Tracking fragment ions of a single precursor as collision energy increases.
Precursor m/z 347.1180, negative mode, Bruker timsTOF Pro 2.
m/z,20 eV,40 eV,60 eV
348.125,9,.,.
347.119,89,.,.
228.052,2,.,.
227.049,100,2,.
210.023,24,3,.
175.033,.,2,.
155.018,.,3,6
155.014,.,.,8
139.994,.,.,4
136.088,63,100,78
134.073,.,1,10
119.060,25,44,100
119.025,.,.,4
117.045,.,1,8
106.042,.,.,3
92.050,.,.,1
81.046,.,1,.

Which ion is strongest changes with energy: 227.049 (C9H11N2O3S-) at the low end, 119.060 (C7H7N2-) at the high end.
Which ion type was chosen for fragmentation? [M-H]-. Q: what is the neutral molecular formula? C16H20N4O3S. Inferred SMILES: CS(=O)(=O)c1ccc(CNC(=O)NC2CCCc3cn[nH]c32)cc1.
